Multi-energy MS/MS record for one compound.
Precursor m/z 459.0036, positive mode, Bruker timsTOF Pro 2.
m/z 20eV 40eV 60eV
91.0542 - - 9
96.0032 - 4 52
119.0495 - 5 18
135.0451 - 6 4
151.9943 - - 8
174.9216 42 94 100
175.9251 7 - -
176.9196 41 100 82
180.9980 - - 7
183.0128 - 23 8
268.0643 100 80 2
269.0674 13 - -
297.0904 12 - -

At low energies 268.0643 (C12H14NO4S+) dominates the spectrum; 174.9216 (C5H4BrS+) does so at high energies.
{"adduct": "[M+H]+", "formula": "C17H19BrN2O4S2", "smiles": "s1c(Br)ccc1CNC(=O)c1ccc(C)c(S(=O)(=O)N2CCOCC2)c1"}
